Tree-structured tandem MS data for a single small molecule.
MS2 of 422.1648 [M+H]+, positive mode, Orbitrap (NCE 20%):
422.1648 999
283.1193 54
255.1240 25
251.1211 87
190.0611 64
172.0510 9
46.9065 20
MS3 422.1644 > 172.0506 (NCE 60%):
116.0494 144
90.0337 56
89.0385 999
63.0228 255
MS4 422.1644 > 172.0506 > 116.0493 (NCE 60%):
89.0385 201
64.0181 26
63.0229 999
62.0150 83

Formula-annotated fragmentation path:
C22H24N5O2S+ -(C13H18N2OS)-> C9H6N3O+ -(CN2O)-> C8H6N+
formula: C22H23N5O2S
name: N-[3-(METHYLSULFANYL)PHENYL]-1-[5-(PYRIDIN-4-YL)-1H-PYRAZOLE-3-CARBONYL]PIPERIDINE-4-CARBOXAMIDE
smiles: CSc1cccc(NC(=O)C2CCN(C(=O)c3cc(-c4ccncc4)n[nH]3)CC2)c1
